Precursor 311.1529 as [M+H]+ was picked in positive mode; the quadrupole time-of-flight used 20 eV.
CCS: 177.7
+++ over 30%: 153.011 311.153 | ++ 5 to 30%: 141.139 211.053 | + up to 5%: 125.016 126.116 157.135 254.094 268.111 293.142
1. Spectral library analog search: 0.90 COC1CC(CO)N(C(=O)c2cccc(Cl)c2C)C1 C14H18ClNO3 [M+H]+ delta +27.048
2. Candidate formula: C16H23ClN2O2
3. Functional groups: amide, alcohol, tertiary amine, benzene ring, piperazine, aryl chloride
4. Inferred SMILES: Cc1cc(Cl)ccc1C(=O)N1CCN(CC(C)O)CC1C
